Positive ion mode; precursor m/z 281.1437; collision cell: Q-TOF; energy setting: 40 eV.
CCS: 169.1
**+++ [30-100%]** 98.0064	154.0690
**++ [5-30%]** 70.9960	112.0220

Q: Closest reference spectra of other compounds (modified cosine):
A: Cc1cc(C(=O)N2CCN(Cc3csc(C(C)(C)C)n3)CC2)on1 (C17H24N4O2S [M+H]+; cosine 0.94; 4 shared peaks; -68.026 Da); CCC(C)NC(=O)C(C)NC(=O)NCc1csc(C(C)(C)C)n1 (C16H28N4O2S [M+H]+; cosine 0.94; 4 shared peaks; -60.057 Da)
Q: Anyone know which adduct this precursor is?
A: [M+H]+
Q: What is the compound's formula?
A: C13H20N4OS
Q: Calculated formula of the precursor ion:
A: C13H21N4OS+
Q: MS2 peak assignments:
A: 154.0690 C8H12NS+, 98.0064 C4H4NS+
Q: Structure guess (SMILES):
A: CC(O)Cc1cn(Cc2csc(C(C)(C)C)n2)nn1
Q: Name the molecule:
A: 1-{1-[(2-tert-butyl-1,3-thiazol-4-yl)methyl]-1H-1,2,3-triazol-4-yl}propan-2-ol
